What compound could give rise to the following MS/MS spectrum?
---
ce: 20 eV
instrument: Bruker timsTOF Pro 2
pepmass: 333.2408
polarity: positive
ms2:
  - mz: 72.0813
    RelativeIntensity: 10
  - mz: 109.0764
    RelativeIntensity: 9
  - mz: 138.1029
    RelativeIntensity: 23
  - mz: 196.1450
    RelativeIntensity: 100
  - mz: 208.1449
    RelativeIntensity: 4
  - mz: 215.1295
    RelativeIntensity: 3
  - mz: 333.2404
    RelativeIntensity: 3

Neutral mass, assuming [M+H]+: 333.2408 - 1.0073 = 332.2335 Da.
Against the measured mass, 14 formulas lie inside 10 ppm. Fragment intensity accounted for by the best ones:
C14H29FN6O2 -0.2 ppm, 96%
C15H33N4O2P -1.8 ppm, 96%
C17H28N6O +3.2 ppm, 100%
Best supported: C17H28N6O, mass error +3.2 ppm, RDBE 7.
Identify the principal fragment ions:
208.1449 C11H18N3O+, loss of C6H11N3
196.1450 C10H18N3O+, loss of C7H11N3
138.1029 C7H12N3+, loss of C10H17N3O
109.0764 C6H9N2+, loss of C11H20N4O
72.0813 C4H10N+, loss of C13H19N5O
The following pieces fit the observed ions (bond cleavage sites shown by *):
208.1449 *CC1OCCN(CC)C1c1cnn(C)c1
196.1450 *C1OCCN(CC)C1c1cnn(C)c1
138.1029 *CNCc1ccnn1CC
109.0764 *Cc1ccnn1CC
Verdict: CCN1CCOC(CNCc2ccnn2CC)C1c1cnn(C)c1 (formula C17H28N6O).
Why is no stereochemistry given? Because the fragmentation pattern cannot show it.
